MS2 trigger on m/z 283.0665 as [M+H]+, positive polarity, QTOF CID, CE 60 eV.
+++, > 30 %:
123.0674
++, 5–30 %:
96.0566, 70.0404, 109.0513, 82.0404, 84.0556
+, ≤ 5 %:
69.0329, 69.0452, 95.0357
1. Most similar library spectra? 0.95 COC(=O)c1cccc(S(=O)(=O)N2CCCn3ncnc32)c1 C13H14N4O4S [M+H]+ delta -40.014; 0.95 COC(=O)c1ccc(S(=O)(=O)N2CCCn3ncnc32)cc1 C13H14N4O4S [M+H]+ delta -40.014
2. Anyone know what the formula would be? C11H11FN4O2S
3. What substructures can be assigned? sulfonamide, benzene ring, aryl fluoride
4. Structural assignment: O=S(=O)(c1ccc(F)cc1)N1CCCn2ncnc21
